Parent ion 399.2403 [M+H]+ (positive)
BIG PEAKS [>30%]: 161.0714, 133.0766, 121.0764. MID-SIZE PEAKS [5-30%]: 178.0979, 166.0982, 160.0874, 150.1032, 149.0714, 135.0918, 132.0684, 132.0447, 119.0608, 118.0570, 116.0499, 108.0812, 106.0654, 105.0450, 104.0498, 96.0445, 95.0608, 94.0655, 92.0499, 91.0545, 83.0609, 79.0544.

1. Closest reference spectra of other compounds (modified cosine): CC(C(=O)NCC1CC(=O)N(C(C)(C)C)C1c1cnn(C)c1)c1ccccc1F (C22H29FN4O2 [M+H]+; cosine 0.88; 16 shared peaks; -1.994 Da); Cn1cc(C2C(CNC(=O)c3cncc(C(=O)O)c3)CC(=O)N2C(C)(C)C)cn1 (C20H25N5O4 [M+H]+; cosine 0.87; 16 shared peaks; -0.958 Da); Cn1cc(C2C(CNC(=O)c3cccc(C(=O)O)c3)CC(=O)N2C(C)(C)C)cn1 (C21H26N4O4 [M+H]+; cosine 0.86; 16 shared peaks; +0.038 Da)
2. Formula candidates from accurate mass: C22H30N4O3 (+3.1 ppm), C19H40ClO4P (-5.7 ppm), C15H35N4O6P (+9.0 ppm); 59 CHNOPSFCl formulas within 10 ppm
3. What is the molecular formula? C22H30N4O3
4. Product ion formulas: 161.0714 C9H9N2O+; 133.0766 C8H9N2+; 121.0764 C7H9N2+
5. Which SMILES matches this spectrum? Cc1ccccc1OCC(=O)NCC1CC(=O)N(C(C)(C)C)C1c1cnn(C)c1
6. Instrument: Bruker timsTOF Pro 2
7. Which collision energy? 60 eV
8. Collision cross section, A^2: 196.0
